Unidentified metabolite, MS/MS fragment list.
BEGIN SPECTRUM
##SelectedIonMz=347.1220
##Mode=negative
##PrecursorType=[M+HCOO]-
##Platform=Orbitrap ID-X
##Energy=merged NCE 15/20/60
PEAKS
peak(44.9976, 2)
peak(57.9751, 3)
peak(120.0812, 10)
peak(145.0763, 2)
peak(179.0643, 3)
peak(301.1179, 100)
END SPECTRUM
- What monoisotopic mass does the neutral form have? 302.1253
- Molecular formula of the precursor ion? C18H20FN2O2S-
- Assign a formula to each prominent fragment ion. 301.1179 C17H18FN2S-; 120.0812 C8H10N-
- Interpret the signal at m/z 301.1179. C17H18FN2S-
- Neutral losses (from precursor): CH2O2 (formic acid from the adduct) to 301.1179
- Which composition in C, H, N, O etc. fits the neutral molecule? C17H19FN2S
- Calc. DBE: 9
- Which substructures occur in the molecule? aniline nitrogen, benzene ring, aryl fluoride
- Top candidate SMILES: Cc1ccc(C)c(NC(=S)NCCc2ccc(F)cc2)c1
